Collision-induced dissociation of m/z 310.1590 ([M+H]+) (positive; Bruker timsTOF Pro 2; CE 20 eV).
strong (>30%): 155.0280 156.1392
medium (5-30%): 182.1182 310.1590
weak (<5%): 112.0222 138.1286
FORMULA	C15H23N3O2S
SMILES	C1CN(C(=O)NCCc2nccs2)CCC1C1CCCO1
